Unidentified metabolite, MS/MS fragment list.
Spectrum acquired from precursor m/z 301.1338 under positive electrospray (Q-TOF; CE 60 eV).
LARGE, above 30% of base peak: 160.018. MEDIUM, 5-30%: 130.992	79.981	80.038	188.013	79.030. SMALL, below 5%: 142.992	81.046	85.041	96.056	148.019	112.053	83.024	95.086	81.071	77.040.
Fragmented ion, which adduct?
[M+H]+
Assigned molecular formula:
C12H20N4O3S
What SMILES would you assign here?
NS(=O)(=O)c1cnn(CC(=O)NC2CCCCCC2)c1
